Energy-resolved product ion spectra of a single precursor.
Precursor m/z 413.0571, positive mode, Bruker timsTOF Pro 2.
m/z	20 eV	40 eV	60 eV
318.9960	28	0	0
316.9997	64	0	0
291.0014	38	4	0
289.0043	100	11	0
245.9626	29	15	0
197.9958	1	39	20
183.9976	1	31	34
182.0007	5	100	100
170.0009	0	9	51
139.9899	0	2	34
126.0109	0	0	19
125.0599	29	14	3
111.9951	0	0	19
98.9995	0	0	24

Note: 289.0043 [C10H10ClN2O4S+] is the top peak at low CE, replaced by 182.0007 [C8H5ClNO2+] once the energy is high.
Question: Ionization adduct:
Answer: [M+H]+
Question: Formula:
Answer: C17H17ClN2O6S
Question: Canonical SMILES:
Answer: Cc1ccc(C2COCCN2S(=O)(=O)c2cc3c(cc2Cl)NC(=O)CO3)o1
Question: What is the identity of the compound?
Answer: 6-chloro-7-{[3-(5-methylfuran-2-yl)morpholin-4-yl]sulfonyl}-3,4-dihydro-2H-1,4-benzoxazin-3-one
